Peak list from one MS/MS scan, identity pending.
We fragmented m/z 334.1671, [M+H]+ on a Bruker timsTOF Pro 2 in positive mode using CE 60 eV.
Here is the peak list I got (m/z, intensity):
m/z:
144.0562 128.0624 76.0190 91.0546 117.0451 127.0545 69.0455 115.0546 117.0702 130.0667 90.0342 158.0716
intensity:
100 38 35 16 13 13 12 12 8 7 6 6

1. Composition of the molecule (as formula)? C19H19N5O
2. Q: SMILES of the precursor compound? C1(N)CN(C(=O)c2cc(-n3cccn3)ccn2)CC1c1ccccc1
